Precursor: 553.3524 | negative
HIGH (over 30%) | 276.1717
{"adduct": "[2M-H]-", "formula": "C15H23N3O2", "instrument": "Bruker timsTOF Pro 2", "collision_energy": "60 eV", "ccs": "239.8"}
